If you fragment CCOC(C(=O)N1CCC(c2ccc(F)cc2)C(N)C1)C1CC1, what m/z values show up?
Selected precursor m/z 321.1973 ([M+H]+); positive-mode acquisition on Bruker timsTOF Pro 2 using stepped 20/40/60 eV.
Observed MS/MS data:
# large [30-100%]
109.0453, 275.1560
# medium [5-30%]
99.0811, 110.0538, 135.0592, 149.0759, 164.0877, 178.0665, 178.1033, 221.1084, 321.1979
# small [0-5%]
176.0874
